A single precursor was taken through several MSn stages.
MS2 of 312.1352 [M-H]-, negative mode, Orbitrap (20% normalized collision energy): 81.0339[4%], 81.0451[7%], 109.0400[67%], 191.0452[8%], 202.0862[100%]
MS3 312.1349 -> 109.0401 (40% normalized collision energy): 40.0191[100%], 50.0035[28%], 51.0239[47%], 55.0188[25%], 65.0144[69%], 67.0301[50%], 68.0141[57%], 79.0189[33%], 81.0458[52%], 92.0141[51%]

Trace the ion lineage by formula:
C17H18N3O3- -(C12H13NO2)-> C5H5N2O-
{"formula": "C17H19N3O3", "smiles": "C(=O)(CCC(=O)NN=Cc1ccco1)Nc1ccc(C)cc1C", "name": "N-(2,4-dimethylphenyl)-4-[2-(2-furylmethylene)hydrazino]-4-oxobutanamide"}
